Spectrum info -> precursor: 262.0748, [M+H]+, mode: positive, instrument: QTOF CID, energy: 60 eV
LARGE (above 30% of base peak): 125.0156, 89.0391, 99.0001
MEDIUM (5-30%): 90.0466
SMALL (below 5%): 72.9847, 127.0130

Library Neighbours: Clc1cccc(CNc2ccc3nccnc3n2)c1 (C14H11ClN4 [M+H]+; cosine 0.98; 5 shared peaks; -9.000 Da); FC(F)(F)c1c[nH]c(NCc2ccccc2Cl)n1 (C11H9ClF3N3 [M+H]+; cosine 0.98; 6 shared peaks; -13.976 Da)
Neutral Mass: 261.0669
Formula: C13H12ClN3O
Rdbe: 9
Groups: nitrile; benzene ring; aryl chloride
Smiles: c1(CNc2oc(CC)nc2C#N)ccccc1Cl
